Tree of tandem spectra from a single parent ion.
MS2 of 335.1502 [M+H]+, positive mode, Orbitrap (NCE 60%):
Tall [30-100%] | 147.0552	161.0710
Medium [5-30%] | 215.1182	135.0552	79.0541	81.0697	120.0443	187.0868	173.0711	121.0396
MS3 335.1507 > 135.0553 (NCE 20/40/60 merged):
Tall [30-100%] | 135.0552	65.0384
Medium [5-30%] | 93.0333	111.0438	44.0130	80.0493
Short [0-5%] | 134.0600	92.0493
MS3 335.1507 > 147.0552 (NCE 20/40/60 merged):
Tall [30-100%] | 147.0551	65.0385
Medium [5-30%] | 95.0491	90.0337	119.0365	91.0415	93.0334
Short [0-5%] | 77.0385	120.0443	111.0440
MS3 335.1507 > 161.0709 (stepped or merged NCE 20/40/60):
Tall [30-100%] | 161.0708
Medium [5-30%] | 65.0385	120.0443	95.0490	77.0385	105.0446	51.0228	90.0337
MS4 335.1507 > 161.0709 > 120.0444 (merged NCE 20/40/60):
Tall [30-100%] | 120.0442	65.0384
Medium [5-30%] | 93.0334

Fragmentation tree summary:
C19H19N4O2+ -(C12H12N2O)-> C7H7N2O+
C19H19N4O2+ -(C11H12N2O)-> C8H7N2O+
C19H19N4O2+ -(C10H10N2O)-> C9H9N2O+ -(C2H3N)-> C7H6NO+
1. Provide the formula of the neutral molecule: C19H18N4O2
2. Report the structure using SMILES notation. N#Cc1ccnc(OCC2CCN(c3nc4ccccc4o3)CC2)c1
